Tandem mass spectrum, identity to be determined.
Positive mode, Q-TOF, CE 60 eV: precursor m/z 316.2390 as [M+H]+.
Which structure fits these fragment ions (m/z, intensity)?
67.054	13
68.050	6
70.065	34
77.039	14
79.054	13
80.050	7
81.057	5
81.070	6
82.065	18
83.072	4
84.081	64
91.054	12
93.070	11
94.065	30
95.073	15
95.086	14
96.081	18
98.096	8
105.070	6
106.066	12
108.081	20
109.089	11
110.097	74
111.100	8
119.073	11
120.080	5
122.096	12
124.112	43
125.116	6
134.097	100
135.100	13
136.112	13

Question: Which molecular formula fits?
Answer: C19H29N3O
Question: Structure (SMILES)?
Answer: CCc1cccc(NC(=O)CN2CCC3C(CCCN3C)C2)c1
Question: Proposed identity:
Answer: N-(3-ethylphenyl)-2-(1-methyl-decahydro-1,6-naphthyridin-6-yl)acetamide
